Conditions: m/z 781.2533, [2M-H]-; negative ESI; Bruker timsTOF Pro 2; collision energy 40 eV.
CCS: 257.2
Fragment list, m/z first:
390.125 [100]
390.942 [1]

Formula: C17H21N5O4S
Precursor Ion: C34H41N10O8S2-
